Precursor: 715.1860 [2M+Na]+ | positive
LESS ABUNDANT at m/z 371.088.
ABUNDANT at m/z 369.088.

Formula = C17H18N2O4S
Instrument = Bruker timsTOF Pro 2
Collision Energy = 40 eV
Ccs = 244.2
